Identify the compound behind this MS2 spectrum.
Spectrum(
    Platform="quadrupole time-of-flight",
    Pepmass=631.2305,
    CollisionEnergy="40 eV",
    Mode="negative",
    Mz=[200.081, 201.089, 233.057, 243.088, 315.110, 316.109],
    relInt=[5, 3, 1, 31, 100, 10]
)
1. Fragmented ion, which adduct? [2M-H]-
2. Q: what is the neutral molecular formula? C15H16N4O4
3. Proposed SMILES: Cn1nccc1C(=O)Nc1ccc(C(=O)NCCC(=O)O)cc1
4. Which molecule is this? 3-{[4-(1-methyl-1H-pyrazole-5-amido)phenyl]formamido}propanoic acid
